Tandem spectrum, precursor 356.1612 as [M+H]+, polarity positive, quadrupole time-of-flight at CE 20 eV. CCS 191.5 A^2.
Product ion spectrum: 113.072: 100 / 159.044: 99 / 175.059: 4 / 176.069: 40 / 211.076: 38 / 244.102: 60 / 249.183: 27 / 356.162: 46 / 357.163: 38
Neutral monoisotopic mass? 355.1532
What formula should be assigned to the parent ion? C19H22N3O4+
Note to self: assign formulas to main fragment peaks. 211.076 C14H11O2+; 159.044 C10H7O2+; 113.072 C5H9N2O+
What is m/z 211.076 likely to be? C14H11O2+
Proposed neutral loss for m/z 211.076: C5H11N3O2
Top-ranked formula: C19H21N3O4
Degree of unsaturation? 11
Present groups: amide, benzene ring, furan, pyrazole
Candidate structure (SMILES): CCn1cc(OC2COCC2NC(=O)c2c(C)oc3ccccc23)cn1
Compound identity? N-[(3S,4S)-4-[(1-ethyl-1H-pyrazol-4-yl)oxy]oxolan-3-yl]-2-methyl-1-benzofuran-3-carboxamide
